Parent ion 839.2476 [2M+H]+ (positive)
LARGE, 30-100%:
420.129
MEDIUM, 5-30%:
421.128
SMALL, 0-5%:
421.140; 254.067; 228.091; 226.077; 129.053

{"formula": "C19H16F3N5O3", "smiles": "O=C(Nc1ccc(-n2ncc3c(=O)[nH]cnc32)cc1)C1C2CCC(O2)C1C(F)(F)F", "instrument": "Bruker timsTOF Pro 2", "collision_energy": "stepped 20/40/60 eV", "ccs": "279.1"}
